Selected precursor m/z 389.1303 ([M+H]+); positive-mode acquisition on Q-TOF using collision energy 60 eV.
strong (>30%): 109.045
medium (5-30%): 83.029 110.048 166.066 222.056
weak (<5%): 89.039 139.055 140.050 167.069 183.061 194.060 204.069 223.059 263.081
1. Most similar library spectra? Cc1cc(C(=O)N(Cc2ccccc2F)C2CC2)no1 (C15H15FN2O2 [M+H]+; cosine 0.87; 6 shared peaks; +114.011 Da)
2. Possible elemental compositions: C23H17FN2O3 (+1.8 ppm), C20H24ClF3S (-2.3 ppm), C19H21F4O2P (+3.8 ppm); 148 CHNOPSFCl formulas within 10 ppm
3. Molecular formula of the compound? C23H17FN2O3
4. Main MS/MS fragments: 204.069 C14H8N2+, 166.066 C9H9FNO+, 109.045 C7H6F+
5. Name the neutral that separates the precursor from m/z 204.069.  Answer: C9H10FO3
6. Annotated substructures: amide, imide, benzene ring, aryl fluoride
7. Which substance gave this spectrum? 3-(1,3-dioxo-2,3-dihydro-1H-isoindol-2-yl)-N-[(3-fluorophenyl)methyl]-N-methylbenzamide
8. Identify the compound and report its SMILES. CN(Cc1cccc(F)c1)C(=O)c1cccc(N2C(=O)c3ccccc3C2=O)c1
